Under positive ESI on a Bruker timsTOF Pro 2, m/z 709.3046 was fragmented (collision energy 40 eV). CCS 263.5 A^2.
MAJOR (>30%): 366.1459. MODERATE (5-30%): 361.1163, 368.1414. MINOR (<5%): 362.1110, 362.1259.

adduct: [2M+Na]+
formula: C15H25N3O4S
fragments: 366.1459 C15H25N3NaO4S+
